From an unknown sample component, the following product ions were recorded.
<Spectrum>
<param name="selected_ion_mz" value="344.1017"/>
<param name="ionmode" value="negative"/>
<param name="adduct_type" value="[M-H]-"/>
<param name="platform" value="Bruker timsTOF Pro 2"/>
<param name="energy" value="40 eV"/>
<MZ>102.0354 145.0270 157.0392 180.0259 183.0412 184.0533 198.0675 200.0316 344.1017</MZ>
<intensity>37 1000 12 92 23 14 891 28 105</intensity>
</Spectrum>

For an [M-H]- ion, the uncharged species has mass 344.1017 + 1.0073 = 345.1090 Da.
Formula: C18H14F3N3O, +0.2 ppm, RDBE 12 (one of 77 candidates at 10 ppm).
Fragment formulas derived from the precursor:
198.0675 C11H8N3O-, loss of C7H5F3
145.0270 C7H4F3-, loss of C11H9N3O
102.0354 C7H4N-, loss of C11H9F3N2O
Fragment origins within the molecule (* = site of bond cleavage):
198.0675 *C(=O)Nc1c(C)n[nH]c1-c1ccccc1
145.0270 *c1cccc(C(F)(F)F)c1
With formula C18H14F3N3O, the structure that explains the spectrum is Cc1n[nH]c(-c2ccccc2)c1NC(=O)c1cccc(C(F)(F)F)c1.
